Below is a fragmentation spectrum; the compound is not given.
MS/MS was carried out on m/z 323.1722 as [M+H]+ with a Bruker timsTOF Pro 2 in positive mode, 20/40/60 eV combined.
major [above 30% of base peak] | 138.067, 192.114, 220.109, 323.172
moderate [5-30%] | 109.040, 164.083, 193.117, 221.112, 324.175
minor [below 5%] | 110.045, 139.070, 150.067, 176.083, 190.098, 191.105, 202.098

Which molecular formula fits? C15H22N4O4
Resolved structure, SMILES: COc1ccnc(N2CCC(C(=O)N(C)CCC(=O)O)CC2)n1
What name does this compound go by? 3-{1-[1-(4-methoxypyrimidin-2-yl)piperidin-4-yl]-N-methylformamido}propanoic acid
